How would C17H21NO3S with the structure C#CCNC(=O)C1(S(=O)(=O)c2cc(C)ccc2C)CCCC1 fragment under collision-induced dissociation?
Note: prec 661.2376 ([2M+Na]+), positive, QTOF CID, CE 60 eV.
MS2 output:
strong (>30%): 172.0737 342.1135
medium (5-30%): 193.0295 132.0414
weak (<5%): 158.0582 173.0837 188.0669 96.0942 107.0482
Ion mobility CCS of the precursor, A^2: 249.8
